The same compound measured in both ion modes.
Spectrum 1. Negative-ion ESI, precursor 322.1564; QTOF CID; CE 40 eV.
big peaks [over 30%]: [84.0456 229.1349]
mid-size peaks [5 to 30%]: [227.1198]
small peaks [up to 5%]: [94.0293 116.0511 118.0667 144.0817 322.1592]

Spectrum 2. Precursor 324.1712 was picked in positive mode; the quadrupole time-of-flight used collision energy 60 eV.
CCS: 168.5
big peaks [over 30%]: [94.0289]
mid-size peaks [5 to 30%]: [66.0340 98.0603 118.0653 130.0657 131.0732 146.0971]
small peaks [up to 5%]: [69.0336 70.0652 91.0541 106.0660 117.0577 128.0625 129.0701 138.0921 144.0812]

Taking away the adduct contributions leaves 323.1637 from 322.1564 as [M-H]-, 323.1639 from 324.1712 as [M+H]+.
1. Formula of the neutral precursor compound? C19H21N3O2
2. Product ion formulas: from the [M-H]- precursor, 229.1349 C14H17N2O-; 227.1198 C14H15N2O-; 116.0511 C8H6N-; 84.0456 C4H6NO-
3. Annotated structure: O=C1CCCN1CCC1CN(C(=O)c2cc[nH]c2)c2ccccc21
